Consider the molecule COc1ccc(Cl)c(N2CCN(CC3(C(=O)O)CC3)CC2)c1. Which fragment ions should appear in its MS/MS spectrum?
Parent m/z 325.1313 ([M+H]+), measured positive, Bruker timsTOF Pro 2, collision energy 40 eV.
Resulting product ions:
peak_mz:70.0657; abundance:0.170; annotation:C4H8N+ | peak_mz:81.0343; abundance:0.077; annotation:C5H5O+ | peak_mz:99.0446; abundance:0.084; annotation:C5H7O2+ | peak_mz:124.0760; abundance:0.111; annotation:C7H10NO+ | peak_mz:148.0756; abundance:0.072; annotation:C9H10NO+ | peak_mz:149.0838; abundance:0.147 | peak_mz:162.0815; abundance:0.090 | peak_mz:168.0216; abundance:0.177; annotation:C8H7ClNO+ | peak_mz:170.0369; abundance:0.052; annotation:C8H9ClNO+ | peak_mz:184.0527; abundance:0.627; annotation:C9H11ClNO+ | peak_mz:190.1102; abundance:0.051; annotation:C11H14N2O+ | peak_mz:191.1181; abundance:0.149; annotation:C11H15N2O+ | peak_mz:196.0526; abundance:0.687; annotation:C10H11ClNO+ | peak_mz:203.1184; abundance:0.078; annotation:C12H15N2O+ | peak_mz:204.1259; abundance:0.185; annotation:C12H16N2O+ | peak_mz:224.0716; abundance:0.460 | peak_mz:227.0948; abundance:0.150; annotation:C11H16ClN2O+ | peak_mz:239.0949; abundance:1.000; annotation:C12H16ClN2O+ | peak_mz:325.1319; abundance:0.055; annotation:C16H22ClN2O3+
CCS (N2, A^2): 177.9
